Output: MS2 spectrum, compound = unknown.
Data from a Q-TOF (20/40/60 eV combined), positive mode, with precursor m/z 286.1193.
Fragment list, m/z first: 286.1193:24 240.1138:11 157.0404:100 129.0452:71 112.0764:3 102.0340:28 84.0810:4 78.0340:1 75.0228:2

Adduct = [M+H]+
Formula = C15H15N3O3
Smiles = CC1(C(=O)O)CCN(C(=O)c2ccc3nccnc3c2)C1
